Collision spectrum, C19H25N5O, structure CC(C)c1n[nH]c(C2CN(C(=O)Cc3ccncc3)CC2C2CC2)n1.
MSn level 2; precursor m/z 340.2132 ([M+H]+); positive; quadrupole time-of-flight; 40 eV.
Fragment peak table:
INTENSE (above 30% of base peak): 120.045, 192.151, 221.177 | MODERATE (5-30%): 110.097, 112.087, 138.103, 150.103, 190.134
Collision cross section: 198.0
